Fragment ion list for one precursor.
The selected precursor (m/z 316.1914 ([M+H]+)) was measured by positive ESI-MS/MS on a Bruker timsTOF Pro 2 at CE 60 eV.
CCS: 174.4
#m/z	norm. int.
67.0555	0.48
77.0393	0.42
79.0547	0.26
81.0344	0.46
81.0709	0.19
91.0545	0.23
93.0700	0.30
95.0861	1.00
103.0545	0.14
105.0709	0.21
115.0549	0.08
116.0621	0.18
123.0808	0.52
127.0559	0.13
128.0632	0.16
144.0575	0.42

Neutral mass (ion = [M+H]+): 316.1914 - 1.0073 = 315.1841 Da.
18 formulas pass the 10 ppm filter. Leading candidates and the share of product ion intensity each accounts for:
C19H25NO3 +2.2 ppm, 100%
C12H22FN7O2 +7.1 ppm, 98%
C14H23F2N5O -9.3 ppm, 98%
Formula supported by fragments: C19H25NO3, +2.2 ppm, RDBE 8.
Fragment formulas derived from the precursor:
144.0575 C10H8O+, loss of C9H18NO2
123.0808 C8H11O+, loss of C11H15NO2
95.0861 C7H11+, loss of C12H15NO3
93.0700 C7H9+, loss of C12H17NO3
91.0545 C7H7+, loss of C12H19NO3; benzyl/tropylium
81.0344 C5H5O+, loss of C14H21NO2
79.0547 C6H7+, loss of C13H19NO3
77.0393 C6H5+, loss of C13H21NO3; phenyl
67.0555 C5H7+, loss of C14H19NO3
Structure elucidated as c1c(OC)cccc1C1CC(O)CN1C(=O)C=C1CCCCC1; its formula is C19H25NO3.
